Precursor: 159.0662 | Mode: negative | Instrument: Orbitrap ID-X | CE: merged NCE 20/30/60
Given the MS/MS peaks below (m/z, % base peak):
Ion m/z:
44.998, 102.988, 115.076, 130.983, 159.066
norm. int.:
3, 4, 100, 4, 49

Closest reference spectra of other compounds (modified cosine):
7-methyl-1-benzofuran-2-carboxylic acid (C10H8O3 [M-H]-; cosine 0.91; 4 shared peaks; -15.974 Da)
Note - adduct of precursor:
[M-H]-
Which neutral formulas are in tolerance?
C7H12O4 (-0.5 ppm)
Formula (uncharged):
C7H12O4
Which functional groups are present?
carboxylic acid
Structure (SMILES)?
CC(C)(CC(=O)O)CC(=O)O
Compound:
3,3-DIMETHYLGLUTARIC ACID
